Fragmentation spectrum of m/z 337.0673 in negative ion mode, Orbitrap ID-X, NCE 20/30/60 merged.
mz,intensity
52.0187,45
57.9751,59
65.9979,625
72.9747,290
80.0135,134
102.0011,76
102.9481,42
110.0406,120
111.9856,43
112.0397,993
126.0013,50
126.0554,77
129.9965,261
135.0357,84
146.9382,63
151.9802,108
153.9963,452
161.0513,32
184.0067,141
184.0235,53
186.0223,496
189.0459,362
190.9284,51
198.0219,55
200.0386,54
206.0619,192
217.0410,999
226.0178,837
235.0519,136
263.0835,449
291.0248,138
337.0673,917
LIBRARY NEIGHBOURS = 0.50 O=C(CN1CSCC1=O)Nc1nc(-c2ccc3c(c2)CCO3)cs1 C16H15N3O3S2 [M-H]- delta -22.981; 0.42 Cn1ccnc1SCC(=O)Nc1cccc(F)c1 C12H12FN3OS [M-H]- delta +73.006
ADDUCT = [M-H]-
NEUTRAL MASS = 338.0737
FORMULA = C15H15FN2O4S
FRAGMENTS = 263.0835 C13H12FN2O3-; 226.0178 C9H8NO4S-; 186.0223 C7H8NO3S-; 153.9963 C6H4NO2S-; 129.9965 C4H4NO2S-; 112.0397 C5H6NO2-; 72.9747 C2HOS-; 65.9979 C3NO-
SMILES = CCOC(=O)C=C1SCC(=O)N1CC(=O)Nc1cccc(F)c1
